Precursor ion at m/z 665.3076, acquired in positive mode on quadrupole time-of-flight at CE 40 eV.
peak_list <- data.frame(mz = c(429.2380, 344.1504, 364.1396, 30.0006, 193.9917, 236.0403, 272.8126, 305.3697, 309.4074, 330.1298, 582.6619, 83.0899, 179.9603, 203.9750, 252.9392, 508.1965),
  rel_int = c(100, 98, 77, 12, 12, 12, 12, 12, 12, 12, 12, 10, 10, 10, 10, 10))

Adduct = [2M+Na]+
Formula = C17H23NO5
Precursor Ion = C34H46N2NaO10+
Rdbe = 7
